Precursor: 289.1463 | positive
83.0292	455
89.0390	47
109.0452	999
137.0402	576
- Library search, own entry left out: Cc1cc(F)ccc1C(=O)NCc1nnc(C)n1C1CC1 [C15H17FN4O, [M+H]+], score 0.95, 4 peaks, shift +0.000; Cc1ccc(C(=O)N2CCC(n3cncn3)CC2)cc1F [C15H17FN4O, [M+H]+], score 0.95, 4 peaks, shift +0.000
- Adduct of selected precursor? [M+H]+
- Which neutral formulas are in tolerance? C15H17FN4O (+1.3 ppm), C13H22FN2O2P (-4.4 ppm), C8H14F2N10 (+6.7 ppm); 24 CHNOPSFCl formulas within 10 ppm
- Neutral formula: C15H17FN4O
- Annotate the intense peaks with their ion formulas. 137.0402 C8H6FO+; 109.0452 C7H6F+; 89.0390 C7H5+
- What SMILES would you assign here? Cc1ccc(C(=O)N2CCCCC2c2nnc[nH]2)c(F)c1
- Instrument: Bruker timsTOF Pro 2
- CE: 60 eV
- Collision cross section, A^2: 163.7
